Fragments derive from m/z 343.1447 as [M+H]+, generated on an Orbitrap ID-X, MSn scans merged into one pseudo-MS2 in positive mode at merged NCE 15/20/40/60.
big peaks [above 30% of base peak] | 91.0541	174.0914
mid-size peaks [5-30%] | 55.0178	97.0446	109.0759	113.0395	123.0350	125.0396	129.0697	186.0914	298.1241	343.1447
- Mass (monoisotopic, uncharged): 342.1380
- Which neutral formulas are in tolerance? C14H20ClFN6O (+0.9 ppm), C11H20F6N2O3 (-1.1 ppm), C19H19FN2O3 (-1.6 ppm); 36 CHNOPSFCl formulas within 5 ppm
- Candidate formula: C19H19FN2O3
- Major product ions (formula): 298.1241 C18H17FNO2+, 174.0914 C11H12NO+, 125.0396 C7H6FO+, 113.0395 C6H6FO+, 109.0759 C6H9N2+, 97.0446 C6H6F+, 91.0541 C7H7+, 55.0178 C3H3O+
- Name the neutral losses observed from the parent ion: CH3NO (formamide (or NH3 + CO)) to 298.1241
- Hallmark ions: 91.0541 = benzyl/tropylium
- Structure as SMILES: O=C(COc1ccc(F)cc1)NC1CCC(=O)NC1c1ccccc1
